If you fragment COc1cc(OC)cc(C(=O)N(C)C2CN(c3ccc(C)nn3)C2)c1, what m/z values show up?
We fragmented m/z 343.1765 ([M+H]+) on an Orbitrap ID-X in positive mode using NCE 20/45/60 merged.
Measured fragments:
+++ (>30%): 148.0866	343.1763
++ (5-30%): 121.0757	155.0699	165.0545
+ (<5%): 80.0491	93.0444	95.0600	107.0601	122.0359	122.0709	133.0633	137.0594	178.0862
